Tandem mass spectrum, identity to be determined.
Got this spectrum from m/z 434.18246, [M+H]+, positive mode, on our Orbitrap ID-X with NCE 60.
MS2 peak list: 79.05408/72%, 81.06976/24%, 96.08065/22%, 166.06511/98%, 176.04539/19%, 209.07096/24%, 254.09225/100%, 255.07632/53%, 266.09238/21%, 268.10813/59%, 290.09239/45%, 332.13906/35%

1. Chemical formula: C23H23N5O4
2. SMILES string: C(NC(=O)c1cc(-c2ccc(C)cc2)nc2onc(C)c12)C1CCCC12NC(=O)NC2=O
